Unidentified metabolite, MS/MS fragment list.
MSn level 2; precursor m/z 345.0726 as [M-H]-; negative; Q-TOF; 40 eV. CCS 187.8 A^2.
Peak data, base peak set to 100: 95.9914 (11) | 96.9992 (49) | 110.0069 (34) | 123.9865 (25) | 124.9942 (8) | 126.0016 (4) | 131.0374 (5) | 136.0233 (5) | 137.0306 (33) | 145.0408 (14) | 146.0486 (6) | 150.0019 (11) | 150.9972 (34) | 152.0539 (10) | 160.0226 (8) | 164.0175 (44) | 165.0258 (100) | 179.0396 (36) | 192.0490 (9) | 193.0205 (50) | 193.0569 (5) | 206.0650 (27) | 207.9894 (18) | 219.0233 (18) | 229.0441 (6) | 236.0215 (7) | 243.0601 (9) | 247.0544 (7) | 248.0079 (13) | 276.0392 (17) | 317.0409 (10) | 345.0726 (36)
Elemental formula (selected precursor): C17H17N2O2S2-
Deduce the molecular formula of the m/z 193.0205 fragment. C9H7NO2S-
Suggest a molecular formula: C17H18N2O2S2
What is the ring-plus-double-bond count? 10
What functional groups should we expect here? amide, thiophene
In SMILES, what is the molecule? O=C(Nc1ccc(C(=O)N(Cc2ccsc2)C2CC2)s1)C1CC1
